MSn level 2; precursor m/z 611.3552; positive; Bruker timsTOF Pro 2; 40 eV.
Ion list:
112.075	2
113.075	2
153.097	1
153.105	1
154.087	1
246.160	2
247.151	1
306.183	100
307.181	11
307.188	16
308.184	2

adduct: [2M+H]+
formula: C16H23N3O3
precursor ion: C32H47N6O6+
fragments: 306.183 C16H24N3O3+
smiles: CCCn1cc(NC(=O)C2CCCN(C(C)=O)C2)ccc1=O
